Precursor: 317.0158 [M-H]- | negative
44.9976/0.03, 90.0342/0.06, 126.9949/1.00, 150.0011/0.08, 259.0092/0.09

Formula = C15H11ClN2O2S
Smiles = O=C(COc1ccc(Cl)cc1)Nc1ccc2ncsc2c1
Instrument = Orbitrap ID-X
Collision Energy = 60% (normalized)
